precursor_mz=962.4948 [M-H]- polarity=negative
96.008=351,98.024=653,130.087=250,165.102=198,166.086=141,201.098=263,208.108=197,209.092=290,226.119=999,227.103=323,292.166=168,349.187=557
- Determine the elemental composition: C43H69N11O14
- Double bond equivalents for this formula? 15
- What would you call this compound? Carcinoembryonic Antigen CEA
- SMILES: CC(C)CC(NC(=O)C(CC(N)=O)NC(=O)C(CC(C)C)NC(=O)C(CC(N)=O)NC(=O)C(C)NC(=O)CNC(=O)C(CO)NC(=O)C(CC(C)C)NC(=O)C(N)Cc1ccc(O)cc1)C(=O)O
- Which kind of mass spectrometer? Orbitrap ID-X
- Which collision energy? NCE 45%
